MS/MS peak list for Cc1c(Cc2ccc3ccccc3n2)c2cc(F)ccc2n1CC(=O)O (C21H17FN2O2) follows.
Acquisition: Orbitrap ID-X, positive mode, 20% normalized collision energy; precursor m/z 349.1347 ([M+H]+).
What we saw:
Peak m/z:
156.0806 162.0712 305.1454 349.1351
abundance:
5 34 24 100
assignment:
[C11H10N+] [C10H9FN+] [C20H18FN2+] [C21H18FN2O2+]
